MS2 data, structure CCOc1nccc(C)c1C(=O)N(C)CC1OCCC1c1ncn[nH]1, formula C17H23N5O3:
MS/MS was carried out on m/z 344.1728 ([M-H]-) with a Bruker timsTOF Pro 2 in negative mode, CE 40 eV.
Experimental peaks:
Peak;Mass;norm. int.;annotation
1;92.0501;10;C6H6N-
2;106.0660;16;C7H8N-
3;108.0443;38;C6H6NO-
4;120.0577;60;C6H6N3-
5;136.0768;14;C8H10NO-
6;150.0650;9;
7;165.0662;100;C8H9N2O2-
8;181.1113;32;C8H13N4O-
9;193.0996;15;C10H13N2O2-
10;227.0668;9;
11;253.0996;7;
12;268.1202;7;C14H14N5O-
13;284.1146;14;C14H14N5O2-
14;299.1389;12;
15;344.1715;12;C17H22N5O3-
CCS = 187.0
